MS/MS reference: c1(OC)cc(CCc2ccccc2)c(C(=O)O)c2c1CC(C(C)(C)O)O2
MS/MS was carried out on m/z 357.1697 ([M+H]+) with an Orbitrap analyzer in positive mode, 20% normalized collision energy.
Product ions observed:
m/z 339.160 100; 321.149 29; 297.113 4; 295.170 2; 279.102 7; 267.102 12; 105.070 7.
